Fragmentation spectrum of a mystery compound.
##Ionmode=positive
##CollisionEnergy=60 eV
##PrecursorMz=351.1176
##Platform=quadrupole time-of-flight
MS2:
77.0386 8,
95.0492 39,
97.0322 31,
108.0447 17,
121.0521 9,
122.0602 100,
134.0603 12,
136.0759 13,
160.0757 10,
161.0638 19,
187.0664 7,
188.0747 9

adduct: [M+H]+
neutral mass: 350.1100
precursor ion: C17H20FN2O3S+
fragments: 160.0757 C10H10NO+; 122.0602 C7H8NO+; 121.0521 C7H7NO+; 95.0492 C6H7O+; 77.0386 C6H5+
diagnostic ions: 77.0386 = phenyl
formula: C17H19FN2O3S
rdbe: 9
groups: methoxy, aniline nitrogen, sulfonamide, benzene ring, pyridine, aryl fluoride
smiles: Fc1cncc(S(=O)(=O)N(c2ccc(OC)cc2)C(C)C2CC2)c1
